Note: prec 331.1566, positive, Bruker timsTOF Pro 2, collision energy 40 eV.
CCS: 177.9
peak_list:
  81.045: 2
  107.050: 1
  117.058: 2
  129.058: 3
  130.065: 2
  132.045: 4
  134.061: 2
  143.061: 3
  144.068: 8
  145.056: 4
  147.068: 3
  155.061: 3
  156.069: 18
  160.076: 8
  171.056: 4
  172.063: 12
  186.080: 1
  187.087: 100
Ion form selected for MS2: [M+H]+. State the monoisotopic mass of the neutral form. 330.1481. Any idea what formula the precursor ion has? C20H19N4O+. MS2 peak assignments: 187.087 C11H11N2O+, 172.063 C10H8N2O+, 156.069 C10H8N2+. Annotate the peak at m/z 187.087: C11H11N2O+. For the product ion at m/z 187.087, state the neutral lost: C9H8N2. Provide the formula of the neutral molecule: C20H18N4O. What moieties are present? methoxy, aniline nitrogen, benzene ring, pyridine, pyrazole. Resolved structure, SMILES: COc1ccc(-n2ccc(CNc3ccc4ccccc4n3)n2)cc1.
